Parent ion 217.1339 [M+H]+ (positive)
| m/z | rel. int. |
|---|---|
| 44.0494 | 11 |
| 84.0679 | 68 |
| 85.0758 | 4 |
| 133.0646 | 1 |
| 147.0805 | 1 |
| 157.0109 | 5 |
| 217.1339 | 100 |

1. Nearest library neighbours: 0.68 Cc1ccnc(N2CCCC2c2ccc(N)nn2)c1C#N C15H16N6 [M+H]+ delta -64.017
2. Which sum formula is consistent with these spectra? C13H16N2O
3. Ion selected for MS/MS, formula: C13H17N2O+
4. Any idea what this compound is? cirazoline
5. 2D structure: c1ccc(C2CC2)c(OCC2=NCCN2)c1
6. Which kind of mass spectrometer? Orbitrap ID-X
7. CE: NCE 20
